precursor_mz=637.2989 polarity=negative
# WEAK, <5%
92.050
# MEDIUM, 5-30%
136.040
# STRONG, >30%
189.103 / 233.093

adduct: [2M-H]-
neutral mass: 319.1532
formula: C16H21N3O4
smiles: CC(C)NC(=O)N1CCCC1C(=O)Nc1cccc(C(=O)O)c1
instrument: Bruker timsTOF Pro 2
collision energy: 60 eV
ccs: 249.9
